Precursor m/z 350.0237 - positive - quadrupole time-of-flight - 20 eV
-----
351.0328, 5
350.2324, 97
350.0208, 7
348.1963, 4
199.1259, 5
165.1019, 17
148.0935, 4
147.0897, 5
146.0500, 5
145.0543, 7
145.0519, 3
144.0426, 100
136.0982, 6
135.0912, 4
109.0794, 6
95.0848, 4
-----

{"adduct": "[M+Na]+", "formula": "C14H14ClNO4S", "precursor_ion": "C14H14ClNNaO4S+", "fragments": "144.0426 C7H7NNaO+", "smiles": "COc1ccc(S(=O)(=O)Nc2c(C)cccc2O)cc1Cl"}
